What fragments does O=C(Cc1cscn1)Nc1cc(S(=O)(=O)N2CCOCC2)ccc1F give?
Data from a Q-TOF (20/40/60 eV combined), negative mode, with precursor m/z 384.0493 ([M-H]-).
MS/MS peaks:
117.0217:3 132.9984:8 159.0143:10 187.0100:9 214.0208:53 267.0445:3 277.9831:3 283.0220:11 337.0331:5 364.0443:100 384.0495:4
CCS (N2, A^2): 186.7
